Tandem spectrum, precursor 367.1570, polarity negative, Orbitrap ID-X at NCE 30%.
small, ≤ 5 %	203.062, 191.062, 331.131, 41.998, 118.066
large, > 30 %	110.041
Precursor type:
[M-H]-
Calculate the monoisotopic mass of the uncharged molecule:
368.1649
Candidate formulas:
C20H29FOS2 (-0.3 ppm), C15H22ClFN8 (+0.8 ppm), C20H21FN4O2 (-1.6 ppm), C23H28S2 (+2.8 ppm); 36 CHNOPSFCl formulas within 5 ppm
Deduce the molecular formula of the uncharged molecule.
C20H21FN4O2
Major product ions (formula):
110.041 C6H5FN-
Structure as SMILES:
O=C(Nc1ccc(F)cc1)NC1CCN(C(=O)N2CCc3ccccc32)C1
